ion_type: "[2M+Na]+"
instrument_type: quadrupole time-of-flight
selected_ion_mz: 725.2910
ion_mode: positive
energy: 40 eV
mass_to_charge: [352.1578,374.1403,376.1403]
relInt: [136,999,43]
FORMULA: C18H25NO4S
GROUPS: amide, sulfone, methoxy, benzene ring
SMILES: COc1ccc2c(c1)CC(C)N(C(=O)CC1CCS(=O)(=O)C1)C2C
